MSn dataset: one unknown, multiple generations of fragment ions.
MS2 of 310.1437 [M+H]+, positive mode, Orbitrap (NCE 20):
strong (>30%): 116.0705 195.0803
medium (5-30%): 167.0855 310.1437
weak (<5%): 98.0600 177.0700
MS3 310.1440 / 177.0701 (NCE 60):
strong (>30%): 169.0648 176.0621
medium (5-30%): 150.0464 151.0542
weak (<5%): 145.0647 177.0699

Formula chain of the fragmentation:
C19H20NO3+, minus C5H11NO3 gives C14H9+
What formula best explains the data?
C19H19NO3
In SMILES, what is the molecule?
O=C(O)C1CCN(C(=O)C2CC2c2ccc3ccccc3c2)C1
